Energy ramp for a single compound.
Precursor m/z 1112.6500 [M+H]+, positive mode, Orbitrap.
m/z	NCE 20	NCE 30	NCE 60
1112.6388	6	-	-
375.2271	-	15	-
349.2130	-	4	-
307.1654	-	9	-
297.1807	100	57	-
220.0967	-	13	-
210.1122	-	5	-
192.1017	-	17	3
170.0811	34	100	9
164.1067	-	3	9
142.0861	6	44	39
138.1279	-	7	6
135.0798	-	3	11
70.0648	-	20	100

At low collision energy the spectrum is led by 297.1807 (C15H25N2O4+); at high energy, 70.0648 (C4H8N+) takes over.
{"fragments": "297.1807 C15H25N2O4+, 170.0811 C8H12NO3+, 142.0861 C7H12NO2+, 70.0648 C4H8N+", "formula": "C57H89N7O15", "class": "Organic acids and derivatives / Peptidomimetics", "smiles": "c1(CC2C(=O)OC(C)C(NC(=O)C(CC(C)C)N(C)C(=O)C3CCCN3C(=O)C(C)O)C(=O)NC(C(C)CC)C(O)CC(=O)OC(C(C)C)C(=O)C(C)C(=O)NC(CC(C)C)C(=O)N3CCCC3C(=O)N2C)ccc(OC)cc1", "name": "Didemnin B"}
